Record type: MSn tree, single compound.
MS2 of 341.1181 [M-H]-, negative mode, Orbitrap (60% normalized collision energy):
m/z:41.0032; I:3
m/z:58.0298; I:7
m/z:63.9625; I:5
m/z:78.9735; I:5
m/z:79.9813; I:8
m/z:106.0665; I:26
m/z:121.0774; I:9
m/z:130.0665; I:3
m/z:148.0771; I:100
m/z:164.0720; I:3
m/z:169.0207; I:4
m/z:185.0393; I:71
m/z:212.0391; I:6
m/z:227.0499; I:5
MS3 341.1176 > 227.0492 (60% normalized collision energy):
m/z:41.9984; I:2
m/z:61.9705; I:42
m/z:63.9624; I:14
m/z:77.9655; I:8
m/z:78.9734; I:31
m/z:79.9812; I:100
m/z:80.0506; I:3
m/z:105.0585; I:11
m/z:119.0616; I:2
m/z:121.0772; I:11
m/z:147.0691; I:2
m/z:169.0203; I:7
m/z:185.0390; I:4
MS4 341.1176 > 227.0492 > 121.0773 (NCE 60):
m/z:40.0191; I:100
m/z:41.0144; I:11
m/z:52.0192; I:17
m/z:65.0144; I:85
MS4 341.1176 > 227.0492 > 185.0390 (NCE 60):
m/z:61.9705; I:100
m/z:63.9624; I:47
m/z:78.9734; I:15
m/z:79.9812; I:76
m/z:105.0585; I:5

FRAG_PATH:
C15H21N2O5S- -(C6H10O2)-> C9H11N2O3S- -(C2H2O)-> C7H9N2O2S-
FORMULA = C15H22N2O5S
SMILES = CC(=O)Nc1cc(S(=O)(=O)NC(CC(C)C)C(=O)O)ccc1C
